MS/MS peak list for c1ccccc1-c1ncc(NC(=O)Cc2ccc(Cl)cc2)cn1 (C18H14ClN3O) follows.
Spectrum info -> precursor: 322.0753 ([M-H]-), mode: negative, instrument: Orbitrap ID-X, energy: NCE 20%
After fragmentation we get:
322.074/100 "C18H13ClN3O-", 125.016/38 "C7H6Cl-", 150.995/3 "C8H4ClO-", 170.072/3 "C10H8N3-"
